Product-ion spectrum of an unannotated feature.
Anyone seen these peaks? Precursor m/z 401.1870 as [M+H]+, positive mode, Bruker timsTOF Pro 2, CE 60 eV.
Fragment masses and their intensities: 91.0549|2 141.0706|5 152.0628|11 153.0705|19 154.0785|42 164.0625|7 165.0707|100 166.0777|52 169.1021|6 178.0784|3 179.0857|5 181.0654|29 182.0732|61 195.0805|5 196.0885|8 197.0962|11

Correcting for [M+H]+, the parent compound comes out at 401.1870 - 1.0073 = 400.1797 Da.
10 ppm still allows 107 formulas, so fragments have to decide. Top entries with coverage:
C23H29O4P -1.6 ppm, 100%
C24H29ClO3 -2.0 ppm, 100%
C25H24N2O3 +2.6 ppm, 100%
C23H21FN6 -3.6 ppm, 100%
Fragment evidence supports C25H24N2O3 and C23H29O4P equally; accepted formula C25H24N2O3 at +2.6 ppm with RDBE 15.
Annotated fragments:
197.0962 C14H13O+, loss of C11H12N2O2
182.0732 C13H10O+, loss of C12H15N2O2
181.0654 C13H9O+, loss of C12H16N2O2
166.0777 C13H10+, loss of C12H15N2O3
165.0707 C13H9+, loss of C12H16N2O3
154.0785 C12H10+, loss of C13H15N2O3
153.0705 C12H9+, loss of C13H16N2O3
The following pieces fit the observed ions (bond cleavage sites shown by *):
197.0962 *C(c1ccccc1)c1cccc(OC)c1
182.0732 *Oc1cccc(C(*)c2ccccc2)c1
181.0654 *Oc1cccc(C(*)c2ccccc2)c1
166.0777 *c1cccc(C(*)c2ccccc2)c1
It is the C25H24N2O3 compound drawn as COc1cccc(C(NC(=O)c2ccc3c(c2)CCC(=O)N3C)c2ccccc2)c1.
